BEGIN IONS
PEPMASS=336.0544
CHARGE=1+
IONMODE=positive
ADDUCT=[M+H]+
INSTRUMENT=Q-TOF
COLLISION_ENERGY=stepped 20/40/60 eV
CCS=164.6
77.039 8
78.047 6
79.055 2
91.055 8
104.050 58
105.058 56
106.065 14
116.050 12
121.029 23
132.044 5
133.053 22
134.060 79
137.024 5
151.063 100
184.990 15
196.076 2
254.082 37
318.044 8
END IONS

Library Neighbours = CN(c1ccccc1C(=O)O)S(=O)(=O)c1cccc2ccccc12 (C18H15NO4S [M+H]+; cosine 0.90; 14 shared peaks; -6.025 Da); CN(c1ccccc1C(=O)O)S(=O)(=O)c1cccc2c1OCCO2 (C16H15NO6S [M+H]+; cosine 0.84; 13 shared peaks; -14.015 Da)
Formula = C15H13NO6S
Fragments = 151.063 C8H9NO2+, 134.060 C8H8NO+, 104.050 C7H6N+
Diagnostic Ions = 77.039 = phenyl
Smiles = c1ccc(N(C)S(=O)(=O)c2ccc3c(c2)OCO3)c(C(=O)O)c1
